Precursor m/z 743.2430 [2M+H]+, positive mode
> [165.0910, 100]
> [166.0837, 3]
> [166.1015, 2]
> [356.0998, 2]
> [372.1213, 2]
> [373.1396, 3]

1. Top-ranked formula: C20H21NO4S
2. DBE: 11
3. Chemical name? N-[2-(3,4-dimethoxyphenyl)ethyl]naphthalene-2-sulfonamide
4. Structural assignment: COc1ccc(CCNS(=O)(=O)c2ccc3ccccc3c2)cc1OC
5. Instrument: Bruker timsTOF Pro 2
6. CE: 40 eV
7. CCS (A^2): 251.3
